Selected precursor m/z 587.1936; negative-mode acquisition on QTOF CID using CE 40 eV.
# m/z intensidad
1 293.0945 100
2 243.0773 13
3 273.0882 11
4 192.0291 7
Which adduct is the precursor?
[2M-H]-
Neutral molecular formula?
C14H15FN2O4
Major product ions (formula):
293.0945 C14H14FN2O4-; 273.0882 C14H13N2O4-; 243.0773 C13H11N2O3-
Structural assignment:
O=C1COc2ccc(C(=O)N3CC(F)CC3CO)cc2N1
Which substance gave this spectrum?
6-[(2S,4S)-4-fluoro-2-(hydroxymethyl)pyrrolidine-1-carbonyl]-3,4-dihydro-2H-1,4-benzoxazin-3-one
